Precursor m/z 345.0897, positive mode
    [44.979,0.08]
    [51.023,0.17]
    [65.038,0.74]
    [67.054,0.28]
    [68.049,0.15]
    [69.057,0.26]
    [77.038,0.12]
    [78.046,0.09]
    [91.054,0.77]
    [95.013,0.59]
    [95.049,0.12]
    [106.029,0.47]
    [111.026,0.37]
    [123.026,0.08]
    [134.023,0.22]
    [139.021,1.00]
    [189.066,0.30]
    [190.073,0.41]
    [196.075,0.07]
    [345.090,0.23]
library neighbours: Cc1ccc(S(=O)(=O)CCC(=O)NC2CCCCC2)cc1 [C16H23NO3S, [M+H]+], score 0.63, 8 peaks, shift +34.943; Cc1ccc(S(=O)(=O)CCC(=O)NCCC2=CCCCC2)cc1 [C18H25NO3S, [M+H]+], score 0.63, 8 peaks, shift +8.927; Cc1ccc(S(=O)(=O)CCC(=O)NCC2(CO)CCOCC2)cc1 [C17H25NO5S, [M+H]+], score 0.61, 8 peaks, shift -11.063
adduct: [M+H]+
candidate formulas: C17H16N2O4S (-1.9 ppm), C11H21ClN2O6S (+4.5 ppm), C17H14ClFN4O (-4.6 ppm); 53 CHNOPSFCl formulas within 5 ppm
formula: C17H16N2O4S
precursor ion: C17H17N2O4S+
fragments: 190.073 C10H10N2O2+; 189.066 C10H9N2O2+; 139.021 C7H7OS+; 134.023 C7H4NO2+; 111.026 C6H7S+; 106.029 C6H4NO+; 91.054 C7H7+; 51.023 C4H3+
smiles: Cc1ccc(S(=O)(=O)c2nc(-c3ccco3)oc2NC2CC2)cc1
instrument: Orbitrap ID-X, MSn scans merged into one pseudo-MS2
collision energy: NCE 15/20/30/40/60 merged
